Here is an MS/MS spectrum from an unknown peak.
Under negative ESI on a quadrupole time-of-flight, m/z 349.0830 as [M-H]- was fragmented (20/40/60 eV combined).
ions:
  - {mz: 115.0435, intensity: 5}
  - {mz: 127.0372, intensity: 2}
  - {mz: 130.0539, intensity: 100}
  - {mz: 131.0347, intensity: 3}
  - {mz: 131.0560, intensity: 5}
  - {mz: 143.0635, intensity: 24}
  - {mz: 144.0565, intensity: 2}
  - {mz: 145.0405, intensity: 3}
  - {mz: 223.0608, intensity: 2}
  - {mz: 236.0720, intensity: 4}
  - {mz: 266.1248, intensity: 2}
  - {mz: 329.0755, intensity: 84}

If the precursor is [M-H]-, then M = 349.0830 + 1.0073 = 350.0903 Da.
Of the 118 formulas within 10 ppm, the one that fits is C17H16F2N2O2S (+0.6 ppm, RDBE 10).
Working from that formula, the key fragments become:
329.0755 C17H14FN2O2S-, loss of hydrogen fluoride (FH)
130.0539 C8H6N2-, loss of C9H9F2O2S
Fragment-to-structure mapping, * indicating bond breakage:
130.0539 *N(*)c1ccc2[nH]ccc2c1
Verdict: 1-(2,6-difluorophenyl)-N-ethyl-N-(1H-indol-5-yl)methanesulfonamide, formula C17H16F2N2O2S, SMILES CCN(c1ccc2[nH]ccc2c1)S(=O)(=O)Cc1c(F)cccc1F.
